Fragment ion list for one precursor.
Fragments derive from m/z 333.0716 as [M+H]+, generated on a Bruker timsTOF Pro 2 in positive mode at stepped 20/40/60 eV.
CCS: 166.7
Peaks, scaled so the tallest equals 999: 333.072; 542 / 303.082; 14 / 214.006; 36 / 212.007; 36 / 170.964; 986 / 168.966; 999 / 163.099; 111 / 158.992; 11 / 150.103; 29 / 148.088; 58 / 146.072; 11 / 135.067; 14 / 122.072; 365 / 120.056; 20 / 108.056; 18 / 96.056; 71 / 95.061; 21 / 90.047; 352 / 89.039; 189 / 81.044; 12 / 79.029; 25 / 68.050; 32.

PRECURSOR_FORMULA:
C15H18BrN4+
Which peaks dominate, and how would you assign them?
168.966 C7H6Br+, 122.072 C6H8N3+, 90.047 C7H6+
Proposed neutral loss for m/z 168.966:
C8H12N4
What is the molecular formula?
C15H17BrN4
Total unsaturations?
9
Which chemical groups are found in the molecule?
tertiary amine, aniline nitrogen, benzene ring, piperazine, aryl bromide
Predicted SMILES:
c1cnc(N2CCN(Cc3ccccc3Br)CC2)cn1
